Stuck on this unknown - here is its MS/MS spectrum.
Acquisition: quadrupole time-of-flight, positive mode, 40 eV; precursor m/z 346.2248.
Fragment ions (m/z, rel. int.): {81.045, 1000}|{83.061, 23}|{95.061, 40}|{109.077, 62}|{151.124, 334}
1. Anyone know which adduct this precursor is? [M+H]+
2. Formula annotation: C18H27N5O2
3. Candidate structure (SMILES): CCC(CC)n1ccc(CN2CC3COCC3(c3nnc(C)o3)C2)n1
